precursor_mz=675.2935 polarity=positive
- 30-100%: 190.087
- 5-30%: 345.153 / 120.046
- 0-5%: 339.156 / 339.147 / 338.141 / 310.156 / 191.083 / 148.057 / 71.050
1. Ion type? [2M+H]+
2. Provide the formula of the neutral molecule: C19H19N3O3
3. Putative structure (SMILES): CCCC(=O)Nc1ccc(C(=O)N2CC(=O)Nc3ccccc32)cc1
4. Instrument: Bruker timsTOF Pro 2
5. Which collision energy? 60 eV
6. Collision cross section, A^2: 251.0
